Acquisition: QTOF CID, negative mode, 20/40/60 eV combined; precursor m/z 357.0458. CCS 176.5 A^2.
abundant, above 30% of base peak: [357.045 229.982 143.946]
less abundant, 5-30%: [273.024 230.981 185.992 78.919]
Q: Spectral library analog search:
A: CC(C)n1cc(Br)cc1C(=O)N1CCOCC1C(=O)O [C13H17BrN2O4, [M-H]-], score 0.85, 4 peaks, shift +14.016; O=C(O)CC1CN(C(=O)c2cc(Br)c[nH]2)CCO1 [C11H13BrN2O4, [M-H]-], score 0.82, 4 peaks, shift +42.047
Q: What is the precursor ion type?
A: [M-H]-
Q: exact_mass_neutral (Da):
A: 358.0528
Q: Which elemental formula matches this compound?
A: C14H19BrN2O4
Q: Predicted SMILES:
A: CC(C)n1cc(Br)cc1C(=O)N1CCOC(CC(=O)O)C1
